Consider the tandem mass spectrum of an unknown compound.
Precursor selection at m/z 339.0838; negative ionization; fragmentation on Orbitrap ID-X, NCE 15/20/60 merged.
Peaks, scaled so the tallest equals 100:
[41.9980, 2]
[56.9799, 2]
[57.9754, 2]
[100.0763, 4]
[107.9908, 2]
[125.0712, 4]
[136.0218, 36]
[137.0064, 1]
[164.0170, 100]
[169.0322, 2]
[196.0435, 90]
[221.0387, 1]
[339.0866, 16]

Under [M-H]-, neutral M equals 339.0838 + 1.0073 = 340.0911 Da.
For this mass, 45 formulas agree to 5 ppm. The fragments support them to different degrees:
C15H20N2O3S2 -1.3 ppm, 100%
C9H21N6O2PS2 +1.7 ppm, 100%
C12H18F2N2O5S +1.8 ppm, 100%
C13H14F2N6OS -2.1 ppm, 100%
C15H18ClFN4S -4.1 ppm, 95%
Fragment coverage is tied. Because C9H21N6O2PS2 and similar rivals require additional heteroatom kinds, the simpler C15H20N2O3S2 is chosen (-1.3 ppm; RDBE 7).
Observed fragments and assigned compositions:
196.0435 C9H10NO2S-, loss of C6H9NOS
164.0170 C8H6NOS-, loss of C7H13NO2S
136.0218 C7H6NS-, loss of C8H13NO3S
100.0763 C5H10NO-, loss of C10H9NO2S2
Suggested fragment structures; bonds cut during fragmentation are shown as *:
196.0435 *Nc1sc2c(c1C(=O)OC)CCC2
164.0170 *Nc1sc2c(c1C(*)=O)CCC2
136.0218 *Nc1sc2c(c1*)CCC2
100.0763 *NC(=O)C(C)(C)C
Name: methyl 2-{[(2,2-dimethylpropanoyl)carbamothioyl]amino}-5,6-dihydro-4H-cyclopenta[b]thiophene-3-carboxylate; Formula: C15H20N2O3S2; SMILES: COC(=O)c1c(NC(=S)NC(=O)C(C)(C)C)sc2c1CCC2
Isomers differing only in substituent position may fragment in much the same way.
